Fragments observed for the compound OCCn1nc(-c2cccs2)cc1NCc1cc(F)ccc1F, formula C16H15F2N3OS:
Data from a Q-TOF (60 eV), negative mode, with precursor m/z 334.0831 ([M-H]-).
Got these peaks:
major (30-100%): [93.015]
moderate (5-30%): [73.009,113.021,176.029]
minor (0-5%): [177.037]
